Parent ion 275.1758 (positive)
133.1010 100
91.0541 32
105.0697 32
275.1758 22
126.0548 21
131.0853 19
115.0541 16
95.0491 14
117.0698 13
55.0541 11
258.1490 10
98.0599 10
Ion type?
[M+H]+
Which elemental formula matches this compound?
C16H22N2O2
Which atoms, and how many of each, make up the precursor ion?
C16H23N2O2+
Peak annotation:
133.1010 C10H13+, 131.0853 C10H11+, 126.0548 C6H8NO2+, 117.0698 C9H9+, 115.0541 C9H7+, 105.0697 C8H9+, 95.0491 C6H7O+, 91.0541 C7H7+
Anyone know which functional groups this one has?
amide, lactam, benzene ring
Output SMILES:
Cc1cccc(C)c1CCNC(=O)C1CCNC(=O)C1
Instrument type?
Orbitrap ID-X, MSn scans merged into one pseudo-MS2
CE:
NCE 20/30/40/60 merged
